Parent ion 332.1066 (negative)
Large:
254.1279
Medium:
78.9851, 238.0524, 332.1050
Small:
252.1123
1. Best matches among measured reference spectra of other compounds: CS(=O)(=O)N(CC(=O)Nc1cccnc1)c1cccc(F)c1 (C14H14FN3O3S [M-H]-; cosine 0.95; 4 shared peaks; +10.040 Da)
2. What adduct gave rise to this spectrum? [M-H]-
3. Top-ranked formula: C16H19N3O3S
4. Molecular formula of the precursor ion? C16H18N3O3S-
5. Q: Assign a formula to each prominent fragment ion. 254.1279 C15H16N3O-, 78.9851 CH3O2S-
6. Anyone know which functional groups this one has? amide, aniline nitrogen, sulfonamide, benzene ring, pyridine
7. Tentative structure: c1cc(C)c(N(CC(=O)Nc2cccnc2)S(C)(=O)=O)cc1C
8. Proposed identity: 2-[2,5-dimethyl(methylsulfonyl)anilino]-N-(3-pyridinyl)acetamide
9. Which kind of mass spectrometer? Orbitrap ID-X
10. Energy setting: NCE 15%
